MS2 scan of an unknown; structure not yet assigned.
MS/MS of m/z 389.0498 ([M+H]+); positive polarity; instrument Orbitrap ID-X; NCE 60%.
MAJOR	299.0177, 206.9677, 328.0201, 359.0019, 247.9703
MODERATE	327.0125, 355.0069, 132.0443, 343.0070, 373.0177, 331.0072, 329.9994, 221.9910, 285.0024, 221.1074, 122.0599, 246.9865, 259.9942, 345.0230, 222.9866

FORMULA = C18H17BrN2O3
SMILES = COc1cc(Nc2ccnc3ccc(Br)cc23)cc(OC)c1OC
NAME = SGC-GAK-1
